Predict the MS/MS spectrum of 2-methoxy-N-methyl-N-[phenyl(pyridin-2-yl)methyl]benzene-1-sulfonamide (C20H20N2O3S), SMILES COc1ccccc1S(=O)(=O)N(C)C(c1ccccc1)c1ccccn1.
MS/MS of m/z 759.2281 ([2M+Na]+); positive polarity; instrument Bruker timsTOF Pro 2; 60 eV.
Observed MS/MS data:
strong (>30%): 168.0778 391.1087 168.0838 191.0734
CCS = 265.0
